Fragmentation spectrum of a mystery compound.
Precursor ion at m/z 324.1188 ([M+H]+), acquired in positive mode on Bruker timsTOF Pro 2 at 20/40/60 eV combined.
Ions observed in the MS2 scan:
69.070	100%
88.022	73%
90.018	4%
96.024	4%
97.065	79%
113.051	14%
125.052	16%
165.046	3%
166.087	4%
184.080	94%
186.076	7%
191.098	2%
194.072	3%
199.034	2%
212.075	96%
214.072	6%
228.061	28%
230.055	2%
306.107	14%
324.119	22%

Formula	C15H18FN3O2S
Smiles	O=C(Nc1ccc(F)cn1)C1CSCN1C(=O)C1CCCC1
